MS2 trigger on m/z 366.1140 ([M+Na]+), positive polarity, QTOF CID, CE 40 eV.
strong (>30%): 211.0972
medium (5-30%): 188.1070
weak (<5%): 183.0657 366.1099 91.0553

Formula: C19H21NO3S
Parent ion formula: C19H21NNaO3S+
Present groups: amide, sulfone, benzene ring
What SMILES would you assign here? O=C(Nc1cccc(CS(=O)(=O)Cc2ccccc2)c1)C1CCC1
